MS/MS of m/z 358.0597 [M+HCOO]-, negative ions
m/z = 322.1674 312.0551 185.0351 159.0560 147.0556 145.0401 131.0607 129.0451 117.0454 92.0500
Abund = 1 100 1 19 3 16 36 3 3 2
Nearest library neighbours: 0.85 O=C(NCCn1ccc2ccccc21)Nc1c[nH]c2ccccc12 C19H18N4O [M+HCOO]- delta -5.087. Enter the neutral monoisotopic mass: 313.0618. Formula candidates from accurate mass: C15H12N3O3P (-0.4 ppm), C16H12ClN3O2 (-1.0 ppm), C13H16Cl2F3N (+1.0 ppm), C7H14ClFN7O2P (-1.3 ppm), C10H17Cl2F4NO (-2.7 ppm); 28 CHNOPSFCl formulas within 5 ppm. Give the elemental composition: C16H12ClN3O2. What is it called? N-(4-chlorophenyl)-2-(2-oxo-1(2H)-quinoxalinyl)acetamide. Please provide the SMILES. O=C(Cn1c(=O)cnc2ccccc21)Nc1ccc(Cl)cc1. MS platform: Orbitrap ID-X. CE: NCE 15/20/60 merged.
